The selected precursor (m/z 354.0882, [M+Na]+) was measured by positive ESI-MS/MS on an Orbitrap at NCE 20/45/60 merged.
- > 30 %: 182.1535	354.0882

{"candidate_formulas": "C16H17N3O3S (-0.3 ppm), C14H19FNO5P (+1.5 ppm), C13H21ClF3NOS (+1.6 ppm), C9H11F6N7 (+2.9 ppm); 33 CHNOPSFCl formulas within 5 ppm", "formula": "C16H17N3O3S", "rdbe": "10"}
